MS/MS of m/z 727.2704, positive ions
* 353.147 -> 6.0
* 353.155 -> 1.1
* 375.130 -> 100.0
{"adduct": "[2M+Na]+", "formula": "C18H19F3N2O2", "instrument": "Bruker timsTOF Pro 2", "collision_energy": "20/40/60 eV combined", "ccs": "241.7"}
